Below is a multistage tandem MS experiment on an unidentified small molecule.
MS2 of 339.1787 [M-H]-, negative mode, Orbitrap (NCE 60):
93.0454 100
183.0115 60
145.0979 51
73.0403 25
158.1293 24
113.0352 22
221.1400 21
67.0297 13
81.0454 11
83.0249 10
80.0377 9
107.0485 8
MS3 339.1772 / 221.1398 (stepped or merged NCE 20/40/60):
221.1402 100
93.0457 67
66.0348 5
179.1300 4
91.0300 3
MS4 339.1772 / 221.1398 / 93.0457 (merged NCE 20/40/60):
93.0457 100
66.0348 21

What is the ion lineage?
C14H23N6O4-, minus C3H6N2O3 gives C11H17N4O-, minus C6H12N2O gives C5H5N2-
Suggest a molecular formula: C14H24N6O4. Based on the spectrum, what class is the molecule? Amino acids, peptides, and analogues. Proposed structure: NCCCCC(NC(=O)C(Cc1cnc[nH]1)NC(=O)CN)C(=O)O. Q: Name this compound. Glycylhistidyllysine.
